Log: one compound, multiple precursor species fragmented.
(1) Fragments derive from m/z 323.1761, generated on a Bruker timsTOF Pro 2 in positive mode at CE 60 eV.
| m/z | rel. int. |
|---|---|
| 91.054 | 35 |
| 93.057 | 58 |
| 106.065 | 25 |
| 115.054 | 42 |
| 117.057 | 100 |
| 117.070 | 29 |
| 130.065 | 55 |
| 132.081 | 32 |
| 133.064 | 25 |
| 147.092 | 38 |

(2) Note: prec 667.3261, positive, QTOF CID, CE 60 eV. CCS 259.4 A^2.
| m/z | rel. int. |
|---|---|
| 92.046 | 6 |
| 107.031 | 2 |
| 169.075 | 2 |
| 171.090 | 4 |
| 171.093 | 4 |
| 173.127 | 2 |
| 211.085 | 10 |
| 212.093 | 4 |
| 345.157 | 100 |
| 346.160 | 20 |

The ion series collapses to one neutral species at 322.1688 from 323.1761 as [M+H]+, 322.1684 from 667.3261 as [2M+Na]+.
- What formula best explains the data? C20H22N2O2
- Annotate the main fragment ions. from the [M+H]+ precursor, 147.092 C9H11N2+, 130.065 C9H8N+, 117.057 C8H7N+, 115.054 C9H7+, 93.057 C6H7N+
- Proposed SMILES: O=C(COc1ccc2c(c1)CCC2)N1CCCC1c1ccccn1
